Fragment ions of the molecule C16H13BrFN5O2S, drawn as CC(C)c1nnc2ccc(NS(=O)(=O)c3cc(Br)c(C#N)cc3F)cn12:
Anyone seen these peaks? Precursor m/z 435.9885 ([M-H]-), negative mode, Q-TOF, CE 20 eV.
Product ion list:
strong (>30%): 435.9878 415.9817 372.0259 352.0198 345.0151
medium (5-30%): 292.1000
weak (<5%): 336.9961 325.0095
Ion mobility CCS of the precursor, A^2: 186.7
